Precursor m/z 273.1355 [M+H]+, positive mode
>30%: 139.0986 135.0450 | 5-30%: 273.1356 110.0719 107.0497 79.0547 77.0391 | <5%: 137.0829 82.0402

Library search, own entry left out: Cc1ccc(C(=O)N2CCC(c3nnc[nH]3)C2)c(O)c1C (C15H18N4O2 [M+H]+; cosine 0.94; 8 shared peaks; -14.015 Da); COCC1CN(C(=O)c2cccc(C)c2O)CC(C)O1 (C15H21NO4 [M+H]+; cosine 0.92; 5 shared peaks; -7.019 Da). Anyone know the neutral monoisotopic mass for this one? 272.1273. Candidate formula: C14H16N4O2. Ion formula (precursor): C14H17N4O2+. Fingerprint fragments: 77.0391 = phenyl. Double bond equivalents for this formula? 9. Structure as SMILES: Cc1cc(C(=O)N2CCC(c3nnc[nH]3)C2)ccc1O. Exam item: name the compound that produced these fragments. 2-methyl-4-[3-(4H-1,2,4-triazol-3-yl)pyrrolidine-1-carbonyl]phenol. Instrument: Bruker timsTOF Pro 2. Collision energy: stepped 20/40/60 eV. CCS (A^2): 164.7.
